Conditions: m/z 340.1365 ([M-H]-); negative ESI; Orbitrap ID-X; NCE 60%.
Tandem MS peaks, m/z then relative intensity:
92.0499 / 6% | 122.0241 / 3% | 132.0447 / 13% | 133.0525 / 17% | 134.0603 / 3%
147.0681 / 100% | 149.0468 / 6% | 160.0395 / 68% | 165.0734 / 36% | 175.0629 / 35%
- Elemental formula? C20H23NO2S
- Substructure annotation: amide, ketone, thioether, benzene ring
- 2D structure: CC(=O)Nc1ccc(C(=O)CSc2ccc(C(C)(C)C)cc2)cc1
